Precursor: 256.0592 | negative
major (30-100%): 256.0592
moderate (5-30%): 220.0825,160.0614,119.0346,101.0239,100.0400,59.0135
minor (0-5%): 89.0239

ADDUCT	[M+Cl]-
CANDIDATE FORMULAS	C8H15NO6 (-0.6 ppm), C7H10F3N5 (+4.4 ppm), C9H19NOS2 (-4.6 ppm)
FORMULA	C8H15NO6
NP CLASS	Carbohydrates; Aminosugars and aminoglycosides; Aminosugars
GROUPS	amide, aldehyde, alcohol
SMILES	CC(=O)NC(C=O)C(O)C(O)C(O)CO
INSTRUMENT	Orbitrap ID-X
COLLISION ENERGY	stepped or merged NCE 15/20/60
